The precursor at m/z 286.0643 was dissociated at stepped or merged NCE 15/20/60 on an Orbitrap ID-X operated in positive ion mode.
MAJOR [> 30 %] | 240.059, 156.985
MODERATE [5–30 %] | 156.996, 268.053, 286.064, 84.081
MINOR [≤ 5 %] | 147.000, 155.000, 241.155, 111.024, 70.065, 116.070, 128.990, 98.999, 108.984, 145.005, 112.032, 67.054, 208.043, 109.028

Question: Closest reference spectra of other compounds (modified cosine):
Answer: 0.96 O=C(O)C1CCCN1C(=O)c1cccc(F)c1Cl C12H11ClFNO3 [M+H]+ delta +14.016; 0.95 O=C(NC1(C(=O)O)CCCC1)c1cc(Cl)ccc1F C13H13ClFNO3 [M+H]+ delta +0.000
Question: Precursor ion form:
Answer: [M+H]+
Question: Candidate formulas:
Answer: C13H13ClFNO3 (+0.8 ppm), C14H8F5N (-2.3 ppm), C8H14Cl2FN5O (+3.8 ppm), C9H11F4N3OS (+4.0 ppm); 20 CHNOPSFCl formulas within 5 ppm
Question: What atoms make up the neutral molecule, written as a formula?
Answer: C13H13ClFNO3
Question: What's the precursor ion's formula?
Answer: C13H14ClFNO3+
Question: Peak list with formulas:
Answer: 268.053 C13H12ClFNO2+, 240.059 C12H12ClFNO+, 156.985 C7H3ClFO+, 84.081 C5H10N+
Question: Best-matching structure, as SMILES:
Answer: O=C(O)C1(NC(=O)c2cccc(F)c2Cl)CCCC1
